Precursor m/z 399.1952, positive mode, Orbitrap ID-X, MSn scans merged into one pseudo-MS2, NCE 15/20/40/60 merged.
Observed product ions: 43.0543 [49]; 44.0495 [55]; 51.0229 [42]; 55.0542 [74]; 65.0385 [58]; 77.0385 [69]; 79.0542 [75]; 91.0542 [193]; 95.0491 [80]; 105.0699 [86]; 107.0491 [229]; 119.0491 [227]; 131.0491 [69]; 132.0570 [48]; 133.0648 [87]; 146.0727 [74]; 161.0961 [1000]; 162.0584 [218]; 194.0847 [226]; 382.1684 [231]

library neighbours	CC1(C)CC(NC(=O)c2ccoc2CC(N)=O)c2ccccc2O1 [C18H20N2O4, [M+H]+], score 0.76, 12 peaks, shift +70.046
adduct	[M+NH4]+
formula	C19H27NO5S
smiles	C1CC(N(CCOC)C(=O)C2CC(C)(C)Oc3ccccc32)CS1(=O)=O
